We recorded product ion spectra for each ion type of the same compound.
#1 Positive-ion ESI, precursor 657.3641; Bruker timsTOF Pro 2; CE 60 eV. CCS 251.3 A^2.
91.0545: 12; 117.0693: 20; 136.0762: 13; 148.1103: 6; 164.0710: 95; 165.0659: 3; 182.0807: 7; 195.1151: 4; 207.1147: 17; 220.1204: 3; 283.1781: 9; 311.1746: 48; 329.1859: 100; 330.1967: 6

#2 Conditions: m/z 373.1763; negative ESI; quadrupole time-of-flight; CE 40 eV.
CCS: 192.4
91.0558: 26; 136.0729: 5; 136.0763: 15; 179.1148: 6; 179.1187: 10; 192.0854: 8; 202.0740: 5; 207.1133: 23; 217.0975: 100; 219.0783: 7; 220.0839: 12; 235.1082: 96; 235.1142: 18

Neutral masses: 328.1784 from 657.3641 as [2M+H]+, 328.1781 from 373.1763 as [M+HCOO]-.
{"formula": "C19H24N2O3", "fragments": "from the [M+HCOO]- precursor, 235.1082 C12H15N2O3-, 217.0975 C12H13N2O2-, 207.1133 C11H15N2O2-, 136.0763 C8H10NO-, 91.0558 C7H7-", "smiles": "CC(C)c1cc(C(=O)N(C)CC(O)Cc2ccccc2)cc(O)n1", "name": "2-hydroxy-N-(2-hydroxy-3-phenylpropyl)-N-methyl-6-(propan-2-yl)pyridine-4-carboxamide"}
